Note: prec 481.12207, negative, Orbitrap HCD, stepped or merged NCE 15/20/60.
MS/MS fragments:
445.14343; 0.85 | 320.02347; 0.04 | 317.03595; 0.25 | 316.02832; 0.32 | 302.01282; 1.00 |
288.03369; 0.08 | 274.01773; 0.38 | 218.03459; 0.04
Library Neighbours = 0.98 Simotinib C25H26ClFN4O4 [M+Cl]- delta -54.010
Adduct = [M+Cl]-
Candidate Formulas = C15H30Cl2FN6O2P (-0.5 ppm), C22H24ClFN4O3 (+1.3 ppm), C13H23N10O6P (-2.9 ppm), C14H27F5N2O6S (+3.7 ppm); 122 CHNOPSFCl formulas within 5 ppm
Formula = C22H24ClFN4O3
Neutral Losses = ClH (hydrogen chloride) to 445.14343
Class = Benzodiazines
Smiles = COc1cc2ncnc(Nc3ccc(F)c(Cl)c3)c2cc1OCCCN1CCOCC1
Name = Gefitinib
